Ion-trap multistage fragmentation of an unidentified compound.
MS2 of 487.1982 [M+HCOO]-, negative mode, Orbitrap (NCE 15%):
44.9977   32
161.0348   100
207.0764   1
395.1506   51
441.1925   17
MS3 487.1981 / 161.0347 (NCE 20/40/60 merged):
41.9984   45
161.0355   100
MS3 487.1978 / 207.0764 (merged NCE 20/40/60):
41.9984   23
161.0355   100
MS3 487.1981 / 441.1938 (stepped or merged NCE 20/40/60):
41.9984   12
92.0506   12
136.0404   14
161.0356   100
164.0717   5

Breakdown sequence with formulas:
C27H27N4O5-, minus C19H22N2O3 gives C8H5N2O2-
C27H27N4O5-, minus C17H16N2O2 gives C10H11N2O3-
C27H27N4O5-, minus CH2O2 gives C26H25N4O3-
Give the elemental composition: C26H26N4O3
What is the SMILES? CCOC(=O)c1ccccc1NC(=O)NCC(c1cccnc1)c1cn(C)c2ccccc12
Substance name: ETHYL 2-({[2-(1-METHYL-1H-INDOL-3-YL)-2-(PYRIDIN-3-YL)ETHYL]CARBAMOYL}AMINO)BENZOATE
